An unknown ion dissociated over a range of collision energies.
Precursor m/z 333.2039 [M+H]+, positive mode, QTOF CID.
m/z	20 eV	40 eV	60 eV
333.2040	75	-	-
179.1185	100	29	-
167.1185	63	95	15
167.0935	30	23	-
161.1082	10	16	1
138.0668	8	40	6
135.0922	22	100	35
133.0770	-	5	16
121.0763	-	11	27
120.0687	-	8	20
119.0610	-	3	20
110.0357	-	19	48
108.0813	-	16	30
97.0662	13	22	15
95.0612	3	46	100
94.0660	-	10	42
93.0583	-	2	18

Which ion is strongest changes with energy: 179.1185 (C10H15N2O+) at the low end, 95.0612 (C5H7N2+) at the high end.
- Identify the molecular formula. C16H24N6O2
- What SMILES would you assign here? CCn1nnc(C)c1C(=O)NCC1CCCOC1c1cnn(C)c1
